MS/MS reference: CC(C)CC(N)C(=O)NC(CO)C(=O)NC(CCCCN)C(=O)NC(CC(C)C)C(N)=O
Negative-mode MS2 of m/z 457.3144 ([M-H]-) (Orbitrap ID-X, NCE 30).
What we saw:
30-100% | 427.3023 [C20H39N6O4-] 409.2915 [C20H37N6O3-]
5-30% | 257.1969 [C12H25N4O2-] 253.2019 [C13H25N4O-] 239.1866 [C12H23N4O-] 222.1602 [C12H20N3O-] 186.1239 [C8H16N3O2-]
0-5% | 314.2181 [C14H28N5O3-] 297.1917 [C14H25N4O3-] 129.1028 [C6H13N2O-]
